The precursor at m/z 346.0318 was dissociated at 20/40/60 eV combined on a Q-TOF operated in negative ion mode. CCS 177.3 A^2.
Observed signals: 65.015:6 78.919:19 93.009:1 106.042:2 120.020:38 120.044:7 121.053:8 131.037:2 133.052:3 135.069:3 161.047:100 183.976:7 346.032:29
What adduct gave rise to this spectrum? [M-H]-. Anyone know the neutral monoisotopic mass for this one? 347.0382. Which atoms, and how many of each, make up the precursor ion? C14H13BrN5O-. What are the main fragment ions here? 161.047 C7H5N4O-; 121.053 C5H5N4-; 78.919 Br-. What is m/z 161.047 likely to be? C7H5N4O-. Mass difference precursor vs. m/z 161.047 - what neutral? C7H8BrN. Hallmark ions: 78.919 = bromide. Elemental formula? C14H14BrN5O. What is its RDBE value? 10. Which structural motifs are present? amide, nitrile, benzene ring, pyrazole, aryl bromide. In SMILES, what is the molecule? Cc1cc(NC(=O)Cn2nc(C)c(C#N)c2N)ccc1Br.
